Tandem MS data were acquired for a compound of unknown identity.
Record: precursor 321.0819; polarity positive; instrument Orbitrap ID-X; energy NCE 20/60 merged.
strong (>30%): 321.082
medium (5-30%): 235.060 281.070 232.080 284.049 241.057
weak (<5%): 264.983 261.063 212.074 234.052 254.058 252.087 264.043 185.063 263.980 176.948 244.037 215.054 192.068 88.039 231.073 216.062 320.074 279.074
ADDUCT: [M+H]+
NEUTRAL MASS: 320.0748
PRECURSOR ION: C14H11F6N2+
FORMULA: C14H10F6N2
CLASS: Biphenyls and derivatives
GROUPS: aniline nitrogen, benzene ring, trifluoromethyl
SMILES: Nc1ccc(-c2ccc(N)cc2C(F)(F)F)c(C(F)(F)F)c1
